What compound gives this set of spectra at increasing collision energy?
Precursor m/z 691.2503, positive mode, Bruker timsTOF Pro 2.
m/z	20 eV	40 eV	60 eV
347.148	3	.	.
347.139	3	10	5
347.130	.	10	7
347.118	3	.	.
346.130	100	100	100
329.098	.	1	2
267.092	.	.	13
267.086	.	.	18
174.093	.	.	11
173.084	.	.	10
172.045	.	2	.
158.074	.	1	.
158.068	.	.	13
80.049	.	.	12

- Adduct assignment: [2M+H]+
- Formula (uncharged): C19H15N5O2
- Please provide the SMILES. O=C(Nc1cnn(Cc2ccncc2)c1)c1cc(O)nc2ccccc12
